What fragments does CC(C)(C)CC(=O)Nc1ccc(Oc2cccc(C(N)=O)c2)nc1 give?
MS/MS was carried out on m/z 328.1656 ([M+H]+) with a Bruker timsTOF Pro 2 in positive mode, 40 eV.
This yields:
# >30%
185.072 [C11H9N2O+], 311.139 [C18H19N2O3+]
# 5-30%
283.145 [C17H19N2O2+], 213.066 [C12H9N2O2+], 187.087 [C11H11N2O+], 227.082 [C13H11N2O2+], 230.093 [C12H12N3O2+]
# <5%
255.076 [C14H11N2O3+], 135.056 [C7H7N2O+], 285.157, 158.061 [C10H8NO+], 186.055, 157.076 [C10H9N2+]
